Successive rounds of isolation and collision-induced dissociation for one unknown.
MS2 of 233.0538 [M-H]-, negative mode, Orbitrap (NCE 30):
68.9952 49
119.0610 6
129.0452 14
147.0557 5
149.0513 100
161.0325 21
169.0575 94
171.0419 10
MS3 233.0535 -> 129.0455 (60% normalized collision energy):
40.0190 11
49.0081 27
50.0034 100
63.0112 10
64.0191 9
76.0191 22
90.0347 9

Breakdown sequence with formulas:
C9H8F3N2O2- -(CH3F3O2)-> C8H5N2-
Question: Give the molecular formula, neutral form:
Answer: C9H9F3N2O2
Question: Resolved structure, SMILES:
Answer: O=C(O)Cn1nc(C(F)(F)F)c2c1CCC2
